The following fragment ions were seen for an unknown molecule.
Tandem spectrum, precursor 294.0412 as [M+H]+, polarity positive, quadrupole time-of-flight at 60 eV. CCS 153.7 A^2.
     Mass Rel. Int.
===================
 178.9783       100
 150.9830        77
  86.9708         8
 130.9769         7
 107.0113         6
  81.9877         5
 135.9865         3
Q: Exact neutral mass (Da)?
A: 293.0333
Q: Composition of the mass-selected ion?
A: C11H11F3NO3S+
Q: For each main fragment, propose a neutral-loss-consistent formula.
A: 178.9783 C6H2F3OS+, 150.9830 C5H2F3S+, 81.9877 C4H2S+
Q: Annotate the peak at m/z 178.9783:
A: C6H2F3OS+
Q: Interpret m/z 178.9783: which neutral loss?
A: C5H9NO2
Q: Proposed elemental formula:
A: C11H10F3NO3S
Q: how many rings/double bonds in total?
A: 6
Q: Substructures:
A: carboxylic acid; amide; thiophene; trifluoromethyl
Q: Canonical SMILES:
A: O=C(NCC1(C(=O)O)CC1)c1cscc1C(F)(F)F
